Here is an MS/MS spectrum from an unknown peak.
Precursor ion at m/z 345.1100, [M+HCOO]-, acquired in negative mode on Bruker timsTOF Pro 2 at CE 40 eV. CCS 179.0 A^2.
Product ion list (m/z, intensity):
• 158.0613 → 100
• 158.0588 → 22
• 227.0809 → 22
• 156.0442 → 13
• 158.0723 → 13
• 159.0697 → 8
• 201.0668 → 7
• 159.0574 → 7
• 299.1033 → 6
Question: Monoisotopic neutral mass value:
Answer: 300.1110
Question: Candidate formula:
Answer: C16H16N2O4
Question: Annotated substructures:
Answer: carboxylic acid; amide; benzene ring; pyridine
Question: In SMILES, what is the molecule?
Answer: Cc1c(C(=O)NC2CC(C(=O)O)C2)[nH]c(=O)c2ccccc12
Question: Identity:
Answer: (1r,3r)-3-(4-methyl-1-oxo-1,2-dihydroisoquinoline-3-amido)cyclobutane-1-carboxylic acid
